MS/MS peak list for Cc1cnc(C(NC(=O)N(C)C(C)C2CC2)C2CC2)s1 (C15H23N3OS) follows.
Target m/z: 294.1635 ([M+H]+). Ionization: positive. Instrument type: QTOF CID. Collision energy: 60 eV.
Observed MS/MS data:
73.011 12
80.049 5
85.010 10
108.082 5
112.020 8
112.023 22
136.022 26
137.030 100
139.023 7
150.039 67
152.047 9
152.056 17
Ion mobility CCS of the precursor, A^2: 170.3
